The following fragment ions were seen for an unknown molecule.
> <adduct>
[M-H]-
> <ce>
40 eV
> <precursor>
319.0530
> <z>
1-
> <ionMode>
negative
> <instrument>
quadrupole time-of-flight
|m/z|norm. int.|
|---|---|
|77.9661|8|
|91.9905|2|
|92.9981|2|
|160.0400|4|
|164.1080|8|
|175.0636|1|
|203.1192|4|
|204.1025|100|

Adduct [M-H]- -> M = 319.0530 + 1.0073 = 320.0603 Da
The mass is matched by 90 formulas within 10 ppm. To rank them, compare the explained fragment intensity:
C12H17ClN2O4S +1.6 ppm, 100%
C7H18Cl2N6O2S +4.3 ppm, 98%
C10H16N4O4S2 -3.2 ppm, 97%
Scoring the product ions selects C12H17ClN2O4S (mass error +1.6 ppm, RDBE 5).
Interpretation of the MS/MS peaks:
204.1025 C12H14NO2-, loss of ClH2NO2S
160.0400 C9H6NO2-, loss of C3H10ClNO2S
77.9661 NO2S-, loss of C12H16ClNO2
The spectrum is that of 2-chloro-5-(2-ethyl-3-methylpyrrolidine-1-carbonyl)furan-3-sulfonamide, C12H17ClN2O4S, SMILES CCC1C(C)CCN1C(=O)c1cc(S(N)(=O)=O)c(Cl)o1.
